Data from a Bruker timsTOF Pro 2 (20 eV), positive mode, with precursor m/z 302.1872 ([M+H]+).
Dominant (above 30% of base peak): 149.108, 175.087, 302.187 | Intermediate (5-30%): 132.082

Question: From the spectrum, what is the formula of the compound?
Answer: C17H23N3O2
Question: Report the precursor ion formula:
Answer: C17H24N3O2+
Question: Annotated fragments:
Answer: 175.087 C10H11N2O+, 149.108 C9H13N2+, 132.082 C9H10N+
Question: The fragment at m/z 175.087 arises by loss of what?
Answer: C7H13NO
Question: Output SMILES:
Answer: O=C(NC1CCCc2cccnc21)NC1CC12CCOCC2
Question: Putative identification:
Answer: 3-{6-oxaspiro[2.5]octan-1-yl}-1-[(8R)-5,6,7,8-tetrahydroquinolin-8-yl]urea
